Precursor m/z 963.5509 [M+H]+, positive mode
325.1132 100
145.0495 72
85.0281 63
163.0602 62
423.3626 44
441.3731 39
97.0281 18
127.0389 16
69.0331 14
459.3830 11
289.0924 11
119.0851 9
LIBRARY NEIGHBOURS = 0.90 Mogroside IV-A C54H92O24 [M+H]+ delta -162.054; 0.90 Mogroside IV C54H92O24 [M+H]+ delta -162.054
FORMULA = C48H82O19
GROUPS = alcohol, glycoside, steroid-type tetracycle
SMILES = CC(CCC(OC1OC(COC2OC(CO)C(O)C(O)C2O)C(O)C(O)C1OC1OC(CO)C(O)C(O)C1O)C(C)(C)O)C1CCC2(C)C3CC=C4C(CCC(O)C4(C)C)C3(C)C(O)CC12C
NAME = Mogroside III A1
INSTRUMENT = Orbitrap ID-X
COLLISION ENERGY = merged NCE 15/20/60
